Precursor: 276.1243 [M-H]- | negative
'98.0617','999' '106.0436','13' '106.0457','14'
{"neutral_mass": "277.1314", "formula": "C15H19NO4", "fragments": "98.0617 C5H8NO-", "groups": "carboxylic acid; amide; methoxy; benzene ring", "smiles": "COc1ccccc1CCN(C)C(=O)C1(C(=O)O)CC1", "instrument": "Bruker timsTOF Pro 2", "collision_energy": "40 eV", "ccs": "168.1"}
